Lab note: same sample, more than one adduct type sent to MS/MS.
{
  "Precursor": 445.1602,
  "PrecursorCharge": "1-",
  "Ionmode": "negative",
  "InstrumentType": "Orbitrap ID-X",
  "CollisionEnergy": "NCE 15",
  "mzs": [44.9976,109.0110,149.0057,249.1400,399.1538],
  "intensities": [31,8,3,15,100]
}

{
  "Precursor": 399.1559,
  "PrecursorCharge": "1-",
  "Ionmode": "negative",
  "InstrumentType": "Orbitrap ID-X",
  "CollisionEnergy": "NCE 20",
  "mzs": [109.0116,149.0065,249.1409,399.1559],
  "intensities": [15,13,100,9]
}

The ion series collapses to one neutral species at 400.1620 from 445.1602 as [M+HCOO]-, 400.1632 from 399.1559 as [M-H]-.
Question: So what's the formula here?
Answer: C22H25FN2O2S
Question: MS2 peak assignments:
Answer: from the [M-H]- precursor, 249.1409 C14H18FN2O-, 149.0065 C8H5OS-, 109.0116 C6H5S-
Question: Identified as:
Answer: N-[(3-FLUOROPHENYL)METHYL]-3-METHYL-1-[2-(PHENYLSULFANYL)ACETYL]PIPERIDINE-3-CARBOXAMIDE
Question: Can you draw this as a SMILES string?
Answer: CC1(C(=O)NCc2cccc(F)c2)CCCN(C(=O)CSc2ccccc2)C1
